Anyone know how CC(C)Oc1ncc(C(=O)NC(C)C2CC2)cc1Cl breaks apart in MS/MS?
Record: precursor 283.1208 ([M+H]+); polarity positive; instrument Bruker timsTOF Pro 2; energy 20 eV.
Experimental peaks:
-----
69.070 [5] C5H9+
86.096 [9] C5H12N+
155.985 [25] C6H3ClNO2+
173.012 [32] C6H6ClN2O2+
198.032 [5] C9H9ClNO2+
199.029 [4]
215.059 [5] C9H12ClN2O2+
241.075 [100] C11H14ClN2O2+
283.121 [24] C14H20ClN2O2+
-----
